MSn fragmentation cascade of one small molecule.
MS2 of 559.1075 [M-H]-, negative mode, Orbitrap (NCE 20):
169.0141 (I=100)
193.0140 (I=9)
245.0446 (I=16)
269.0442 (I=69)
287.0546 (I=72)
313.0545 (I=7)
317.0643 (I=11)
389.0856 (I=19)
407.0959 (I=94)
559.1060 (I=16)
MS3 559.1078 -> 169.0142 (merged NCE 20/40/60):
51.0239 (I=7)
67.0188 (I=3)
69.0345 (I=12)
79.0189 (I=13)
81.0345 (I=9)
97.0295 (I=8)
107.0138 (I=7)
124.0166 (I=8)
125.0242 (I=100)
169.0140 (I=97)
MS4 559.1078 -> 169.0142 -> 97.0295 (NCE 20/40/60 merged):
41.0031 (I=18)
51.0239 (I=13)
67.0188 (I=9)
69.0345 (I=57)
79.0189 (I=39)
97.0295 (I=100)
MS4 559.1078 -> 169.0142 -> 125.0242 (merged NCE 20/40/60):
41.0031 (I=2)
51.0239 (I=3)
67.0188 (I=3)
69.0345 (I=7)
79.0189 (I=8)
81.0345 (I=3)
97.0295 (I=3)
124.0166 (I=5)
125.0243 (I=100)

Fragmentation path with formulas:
C26H23O14- -(C19H18O9)-> C7H5O5- -(C2O3)-> C5H5O2-
C26H23O14- -(C19H18O9)-> C7H5O5- -(CO2)-> C6H5O3-
{"formula": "C26H24O14", "class": "Organooxygen compounds / Carbohydrates and carbohydrate conjugates", "smiles": "C1(OC(=O)c2cc(O)c(O)c(O)c2)C(c2c(O)cc(O)c(C(=O)c3ccc(O)cc3)c2O)OC(CO)C(O)C1O"}
